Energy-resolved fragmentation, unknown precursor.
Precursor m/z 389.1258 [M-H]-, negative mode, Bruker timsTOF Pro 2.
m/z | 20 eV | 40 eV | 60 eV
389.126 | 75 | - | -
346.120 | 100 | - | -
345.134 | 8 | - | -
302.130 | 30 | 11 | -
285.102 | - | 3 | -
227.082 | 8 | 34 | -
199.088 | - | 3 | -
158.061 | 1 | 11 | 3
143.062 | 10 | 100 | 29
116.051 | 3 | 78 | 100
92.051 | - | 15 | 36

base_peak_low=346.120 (C20H16N3O3-); base_peak_high=116.051 (C8H6N-)
FORMULA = C21H18N4O4
SMILES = n1(-c2ccccc2)nc(C(=O)N2Cc3ccccc3CC2C(=O)O)cc1C(N)=O
NAME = 2-(5-carbamoyl-1-phenyl-1H-pyrazole-3-carbonyl)-1,2,3,4-tetrahydroisoquinoline-3-carboxylic acid
